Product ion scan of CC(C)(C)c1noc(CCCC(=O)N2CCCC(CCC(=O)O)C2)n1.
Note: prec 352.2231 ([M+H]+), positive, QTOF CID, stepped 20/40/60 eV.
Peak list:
- intense (>30%): 352.2241 [C18H30N3O4+]
- moderate (5-30%): 96.0821 [C6H10N+], 140.1081 [C8H14NO+], 158.1186 [C8H16NO2+], 195.1137 [C10H15N2O2+], 226.1448 [C12H20NO3+], 254.1395
- faint (<5%): 95.0866 [C7H11+], 139.0512 [C6H7N2O2+]
Ion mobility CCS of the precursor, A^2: 188.4
